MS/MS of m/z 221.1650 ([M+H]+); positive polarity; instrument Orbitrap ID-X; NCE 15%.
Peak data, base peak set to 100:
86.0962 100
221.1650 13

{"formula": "C13H20N2O", "name": "prilocaine", "smiles": "CCCNC(C)C(=O)Nc1ccccc1C"}
